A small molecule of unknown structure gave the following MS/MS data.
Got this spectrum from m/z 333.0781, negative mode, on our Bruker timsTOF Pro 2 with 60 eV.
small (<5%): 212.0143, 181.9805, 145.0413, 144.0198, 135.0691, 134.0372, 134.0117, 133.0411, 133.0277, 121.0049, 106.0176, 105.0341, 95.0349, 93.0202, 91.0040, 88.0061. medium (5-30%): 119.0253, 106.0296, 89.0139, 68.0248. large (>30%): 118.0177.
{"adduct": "[M-H]-", "neutral_mass": "334.0848", "precursor_ion": "C13H13N6O3S-", "fragments": "119.0253 C6H3N2O-, 89.0139 C5HN2-, 68.0248 C2H2N3-", "formula": "C13H14N6O3S", "rdbe": "10", "groups": "sulfonamide; pyridine", "smiles": "O=S(=O)(NC1CCCn2ncnc21)c1cnc2onc(C)c2c1"}
